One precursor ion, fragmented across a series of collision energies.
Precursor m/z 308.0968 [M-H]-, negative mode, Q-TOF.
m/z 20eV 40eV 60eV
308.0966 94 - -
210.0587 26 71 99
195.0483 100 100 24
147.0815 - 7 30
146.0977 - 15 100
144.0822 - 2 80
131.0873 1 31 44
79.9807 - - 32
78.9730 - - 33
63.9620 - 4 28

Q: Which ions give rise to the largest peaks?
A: 210.0587 C10H12NO2S-; 195.0483 C10H11O2S-; 131.0873 C10H11-; 79.9807 H2NO2S-; 78.9730 HNO2S-; 63.9620 O2S-
Q: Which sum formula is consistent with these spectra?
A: C15H19NO4S
Q: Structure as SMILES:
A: C=CCC(NS(=O)(=O)c1ccc2c(c1)CCCC2)C(=O)O
Q: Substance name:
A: 2-(5,6,7,8-tetrahydronaphthalene-2-sulfonamido)pent-4-enoic acid
